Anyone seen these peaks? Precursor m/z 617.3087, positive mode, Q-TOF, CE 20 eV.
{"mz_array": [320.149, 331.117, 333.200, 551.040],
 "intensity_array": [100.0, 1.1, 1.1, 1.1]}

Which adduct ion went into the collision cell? [2M+Na]+
Molecular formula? C16H19N5O
